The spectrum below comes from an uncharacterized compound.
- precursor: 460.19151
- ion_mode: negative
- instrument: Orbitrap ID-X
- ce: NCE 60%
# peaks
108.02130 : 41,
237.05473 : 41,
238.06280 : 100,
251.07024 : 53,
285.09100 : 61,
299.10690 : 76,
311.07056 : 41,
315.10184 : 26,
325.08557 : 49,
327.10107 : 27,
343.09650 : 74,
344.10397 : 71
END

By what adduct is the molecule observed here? [M-H]-
What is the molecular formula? C28H28FNO4
What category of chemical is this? Flavonoids / Hydroxyflavonoids
Groups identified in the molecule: phenol; tertiary amine; benzene ring
What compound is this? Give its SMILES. CC1=C(c2cccc(O)c2)C(c2ccc(OCCN3CC(CF)C3)cc2)Oc2ccc(O)cc21
